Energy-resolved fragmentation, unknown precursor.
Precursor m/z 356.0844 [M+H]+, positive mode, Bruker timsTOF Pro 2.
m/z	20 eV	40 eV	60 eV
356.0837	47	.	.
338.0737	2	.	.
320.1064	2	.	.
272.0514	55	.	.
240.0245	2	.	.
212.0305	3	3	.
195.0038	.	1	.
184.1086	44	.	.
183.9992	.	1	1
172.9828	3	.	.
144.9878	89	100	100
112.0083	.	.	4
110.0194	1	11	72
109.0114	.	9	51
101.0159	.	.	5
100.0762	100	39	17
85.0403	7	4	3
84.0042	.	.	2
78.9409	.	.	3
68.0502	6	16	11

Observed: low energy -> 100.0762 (C5H10NO+) base peak; high energy -> 144.9878 (C6H6ClS+) base peak.
Major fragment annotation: 272.0514 C12H15ClNO2S+; 184.1086 C8H14N3O2+; 144.9878 C6H6ClS+; 110.0194 C6H6S+; 109.0114 C6H5S+; 100.0762 C5H10NO+; 68.0502 C4H6N+. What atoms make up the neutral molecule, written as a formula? C15H18ClN3O3S. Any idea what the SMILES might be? COC1CC(c2nnc(C)o2)N(C(=O)C(C)c2ccc(Cl)s2)C1. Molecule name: 2-(5-chlorothiophen-2-yl)-1-[(2R,4S)-4-methoxy-2-(5-methyl-1,3,4-oxadiazol-2-yl)pyrrolidin-1-yl]propan-1-one.
